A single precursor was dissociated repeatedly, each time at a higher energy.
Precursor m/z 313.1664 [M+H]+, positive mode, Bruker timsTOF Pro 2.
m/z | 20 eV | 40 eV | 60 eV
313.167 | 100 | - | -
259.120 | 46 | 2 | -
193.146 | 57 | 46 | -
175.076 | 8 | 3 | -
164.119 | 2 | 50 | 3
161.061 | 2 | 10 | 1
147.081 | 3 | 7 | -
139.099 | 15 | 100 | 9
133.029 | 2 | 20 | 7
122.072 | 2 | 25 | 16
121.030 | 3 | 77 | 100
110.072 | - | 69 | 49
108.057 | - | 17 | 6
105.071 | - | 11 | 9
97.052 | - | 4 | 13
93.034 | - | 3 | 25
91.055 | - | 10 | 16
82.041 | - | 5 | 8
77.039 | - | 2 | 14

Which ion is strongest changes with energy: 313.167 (C17H21N4O2+) at the low end, 121.030 (C7H5O2+) at the high end.
Molecular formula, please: C17H20N4O2
Proposed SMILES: O=C(NCc1nncn1C1CC1)c1ccccc1OCC1CC1
Which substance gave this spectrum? N-[(4-cyclopropyl-4H-1,2,4-triazol-3-yl)methyl]-2-(cyclopropylmethoxy)benzamide
